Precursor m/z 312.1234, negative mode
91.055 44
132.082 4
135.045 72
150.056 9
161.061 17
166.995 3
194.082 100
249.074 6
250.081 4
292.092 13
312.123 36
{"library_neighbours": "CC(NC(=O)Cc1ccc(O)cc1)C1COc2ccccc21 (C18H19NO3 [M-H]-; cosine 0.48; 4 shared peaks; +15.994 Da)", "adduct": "[M-H]-", "neutral_mass": "313.1314", "candidate_formulas": "C19H20FNS (+2.0 ppm), C18H19NO4 (-2.3 ppm), C11H25ClN3O3P (-4.9 ppm); 19 CHNOPSFCl formulas within 5 ppm", "formula": "C18H19NO4", "precursor_ion": "C18H18NO4-", "fragments": "194.082 C10H12NO3-, 135.045 C8H7O2-, 91.055 C7H7-", "smiles": "O=C(O)C(Cc1ccccc1)CN(O)C(=O)Cc1ccccc1", "name": "CPA inhibitor", "instrument": "Orbitrap ID-X", "collision_energy": "15% (normalized)"}
